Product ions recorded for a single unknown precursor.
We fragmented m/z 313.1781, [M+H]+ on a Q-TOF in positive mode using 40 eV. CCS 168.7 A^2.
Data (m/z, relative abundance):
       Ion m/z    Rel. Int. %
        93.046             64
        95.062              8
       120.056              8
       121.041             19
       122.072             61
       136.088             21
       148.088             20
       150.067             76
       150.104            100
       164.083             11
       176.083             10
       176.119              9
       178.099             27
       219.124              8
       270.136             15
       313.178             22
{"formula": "C16H20N6O", "smiles": "Cc1ccc(N2CCCN(C(=O)c3ccnc(C)n3)CC2)nn1"}
